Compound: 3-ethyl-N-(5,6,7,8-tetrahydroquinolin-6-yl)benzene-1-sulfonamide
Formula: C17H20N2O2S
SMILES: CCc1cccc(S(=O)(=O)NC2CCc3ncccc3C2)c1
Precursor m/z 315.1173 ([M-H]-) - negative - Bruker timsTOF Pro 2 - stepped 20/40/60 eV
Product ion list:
79.981, Intensität 3; 120.081, Intensität 16; 169.033, Intensität 11; 184.044, Intensität 63; 210.059, Intensität 3; 315.118, Intensität 100
